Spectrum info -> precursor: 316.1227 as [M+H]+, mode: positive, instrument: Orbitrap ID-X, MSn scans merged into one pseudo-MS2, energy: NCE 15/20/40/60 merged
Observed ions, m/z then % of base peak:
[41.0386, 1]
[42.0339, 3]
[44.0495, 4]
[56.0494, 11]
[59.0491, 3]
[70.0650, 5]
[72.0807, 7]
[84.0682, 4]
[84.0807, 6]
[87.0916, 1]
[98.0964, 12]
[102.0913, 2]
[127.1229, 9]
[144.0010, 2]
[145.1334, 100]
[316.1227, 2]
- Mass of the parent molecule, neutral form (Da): 315.1150
- Can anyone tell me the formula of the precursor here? C14H20ClFN3O2+
- Annotated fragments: 145.1334 C7H17N2O+, 127.1229 C7H15N2+, 98.0964 C6H12N+, 84.0807 C5H10N+, 84.0682 C4H8N2+, 72.0807 C4H10N+, 70.0650 C4H8N+, 56.0494 C3H6N+
- m/z 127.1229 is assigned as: C7H15N2+
- What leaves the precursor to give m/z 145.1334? C7H3ClFNO
- Anyone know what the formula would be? C14H19ClFN3O2
- From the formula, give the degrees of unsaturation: 6
- Detected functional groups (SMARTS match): alcohol; tertiary amine; urea; benzene ring; piperazine; aryl fluoride; aryl chloride
- Any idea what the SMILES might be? CC(O)CN1CCN(C(=O)Nc2cc(F)cc(Cl)c2)CC1
